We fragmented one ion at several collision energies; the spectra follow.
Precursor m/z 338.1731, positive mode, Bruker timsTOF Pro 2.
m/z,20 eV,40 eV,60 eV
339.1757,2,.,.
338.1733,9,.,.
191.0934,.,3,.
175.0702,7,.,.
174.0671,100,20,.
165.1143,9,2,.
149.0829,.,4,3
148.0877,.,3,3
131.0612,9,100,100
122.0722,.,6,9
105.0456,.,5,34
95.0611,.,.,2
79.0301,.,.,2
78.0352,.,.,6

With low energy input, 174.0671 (C9H8N3O+) is the prominent product ion; with high energy input, 131.0612 (C8H7N2+) is.
ADDUCT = [M+H]+
FRAGMENTS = 174.0671 C9H8N3O+; 131.0612 C8H7N2+; 105.0456 C6H5N2+
FORMULA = C17H19N7O
NAME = N-({imidazo[1,2-a]pyridin-2-yl}methyl)-4-(pyrimidin-2-yl)piperazine-1-carboxamide
SMILES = O=C(NCc1cn2ccccc2n1)N1CCN(c2ncccn2)CC1
